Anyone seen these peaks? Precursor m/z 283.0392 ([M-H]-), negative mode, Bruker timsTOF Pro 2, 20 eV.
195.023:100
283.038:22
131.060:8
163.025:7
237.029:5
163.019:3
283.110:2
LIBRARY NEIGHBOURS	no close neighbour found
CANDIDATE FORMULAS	C9H14F2N2O2S2 (0.0 ppm), C11H12N2O5S (-0.8 ppm), C11H9FN2O6 (+7.1 ppm), C8H14Cl2N4O3 (+7.7 ppm); 52 CHNOPSFCl formulas within 10 ppm
FORMULA	C11H12N2O5S
RDBE	7
SMILES	Cc1cc(C#N)ccc1S(=O)(=O)NCC(O)C(=O)O
